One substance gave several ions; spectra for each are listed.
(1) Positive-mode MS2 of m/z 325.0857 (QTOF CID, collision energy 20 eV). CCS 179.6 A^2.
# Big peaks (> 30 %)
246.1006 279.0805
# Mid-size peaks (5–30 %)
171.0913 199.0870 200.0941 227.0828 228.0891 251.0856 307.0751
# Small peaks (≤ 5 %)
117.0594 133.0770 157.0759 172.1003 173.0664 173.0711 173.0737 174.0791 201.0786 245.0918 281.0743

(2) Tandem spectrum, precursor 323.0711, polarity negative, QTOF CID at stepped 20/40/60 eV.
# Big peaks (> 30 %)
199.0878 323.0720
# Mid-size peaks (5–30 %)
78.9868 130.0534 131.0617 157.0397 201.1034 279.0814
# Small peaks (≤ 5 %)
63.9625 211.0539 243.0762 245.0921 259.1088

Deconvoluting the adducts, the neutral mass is 324.0784 from 325.0857 as [M+H]+, 324.0784 from 323.0711 as [M-H]-.
Formula: C14H16N2O5S
Fragments: from the [M-H]- precursor, 279.0814 C13H15N2O3S-; 201.1034 C12H13N2O-; 199.0878 C12H11N2O-; 131.0617 C8H7N2-; 130.0534 C8H6N2-
Smiles: CS(=O)(=O)N1CCc2c(NC(=O)C3CC3C(=O)O)cccc21
